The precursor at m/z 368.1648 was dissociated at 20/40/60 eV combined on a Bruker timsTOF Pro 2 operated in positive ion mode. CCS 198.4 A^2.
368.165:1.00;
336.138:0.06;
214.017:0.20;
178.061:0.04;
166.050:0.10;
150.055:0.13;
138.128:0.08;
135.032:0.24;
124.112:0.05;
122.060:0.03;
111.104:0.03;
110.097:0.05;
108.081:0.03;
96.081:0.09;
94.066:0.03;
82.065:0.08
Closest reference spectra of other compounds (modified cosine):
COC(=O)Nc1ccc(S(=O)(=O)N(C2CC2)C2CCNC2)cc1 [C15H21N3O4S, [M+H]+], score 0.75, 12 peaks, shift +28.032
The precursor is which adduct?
[M+H]+
Top-ranked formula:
C17H25N3O4S
Precursor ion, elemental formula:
C17H26N3O4S+
Peak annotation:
214.017 C8H8NO4S+; 150.055 C8H8NO2+; 135.032 C7H5NO2+; 96.081 C6H10N+; 82.065 C5H8N+
Can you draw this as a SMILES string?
COC(=O)Nc1ccc(S(=O)(=O)N2CCC3(CCNCC3)CC2)cc1
Known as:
methyl N-(4-{3,9-diazaspiro[5.5]undecane-3-sulfonyl}phenyl)carbamate
